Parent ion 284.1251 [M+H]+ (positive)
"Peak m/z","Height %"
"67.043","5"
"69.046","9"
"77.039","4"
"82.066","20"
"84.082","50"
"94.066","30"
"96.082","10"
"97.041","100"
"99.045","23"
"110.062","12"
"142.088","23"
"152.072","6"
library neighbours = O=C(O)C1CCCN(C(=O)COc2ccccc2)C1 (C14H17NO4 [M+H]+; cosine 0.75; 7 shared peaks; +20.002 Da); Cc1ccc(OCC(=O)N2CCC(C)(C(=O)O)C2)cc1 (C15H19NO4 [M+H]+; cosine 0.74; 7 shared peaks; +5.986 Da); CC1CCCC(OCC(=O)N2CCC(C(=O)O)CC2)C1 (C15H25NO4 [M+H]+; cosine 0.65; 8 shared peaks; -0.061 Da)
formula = C12H17N3O5
fragments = 142.088 C7H12NO2+, 110.062 C6H8NO+, 99.045 C5H7O2+, 97.041 C4H5N2O+, 96.082 C6H10N+, 94.066 C6H8N+, 84.082 C5H10N+, 82.066 C5H8N+
groups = carboxylic acid, amide, piperidine
smiles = Cc1noc(COCC(=O)N2CCCC(C(=O)O)C2)n1
instrument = Bruker timsTOF Pro 2
collision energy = 60 eV
ccs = 160.1
